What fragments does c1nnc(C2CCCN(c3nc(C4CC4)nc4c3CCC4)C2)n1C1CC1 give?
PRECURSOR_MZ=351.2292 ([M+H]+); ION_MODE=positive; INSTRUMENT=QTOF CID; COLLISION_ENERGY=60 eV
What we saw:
120.056 29.6 <C6H6N3+>, 121.077 35.1 <C7H9N2+>, 122.072 63.8 <C6H8N3+>, 134.072 66.7 <C7H8N3+>, 136.087 76.7 <C7H10N3+>,
147.092 27.2 <C9H11N2+>, 148.088 37.8 <C8H10N3+>, 159.092 92.5 <C10H11N2+>, 160.089 75.9 <C9H10N3+>, 161.098 29.7,
174.105 43.2 <C10H12N3+>, 176.119 95.9 <C10H14N3+>, 188.119 65.5 <C11H14N3+>, 202.134 33.9 <C12H16N3+>, 214.134 100.0 <C13H16N3+>,
242.166 39.9 <C15H20N3+>
